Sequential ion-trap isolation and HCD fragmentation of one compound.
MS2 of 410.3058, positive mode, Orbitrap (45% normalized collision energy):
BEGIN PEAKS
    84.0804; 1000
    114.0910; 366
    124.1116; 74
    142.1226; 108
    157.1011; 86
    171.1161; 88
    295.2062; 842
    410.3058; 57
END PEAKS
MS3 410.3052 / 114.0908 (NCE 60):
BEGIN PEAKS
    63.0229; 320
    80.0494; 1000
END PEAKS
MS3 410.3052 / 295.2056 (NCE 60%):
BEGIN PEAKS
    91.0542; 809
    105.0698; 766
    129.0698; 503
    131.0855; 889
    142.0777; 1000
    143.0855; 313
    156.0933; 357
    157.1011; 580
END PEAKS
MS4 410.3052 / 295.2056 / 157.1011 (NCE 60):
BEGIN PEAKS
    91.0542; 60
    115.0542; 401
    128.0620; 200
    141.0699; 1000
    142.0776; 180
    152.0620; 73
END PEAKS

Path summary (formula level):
C27H40NO2+, minus C21H28O gives C6H12NO+
C27H40NO2+, minus C6H13NO gives C21H27O+, minus C9H14O gives C12H13+
ADDUCT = [M+H]+
FORMULA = C27H39NO2
NAME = Veratramine
SMILES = Cc1c(C(C)C2NCC(C)CC2O)ccc2c1CC1C2CC=C2CC(O)CCC21C
MAIN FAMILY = Melanthiaceae
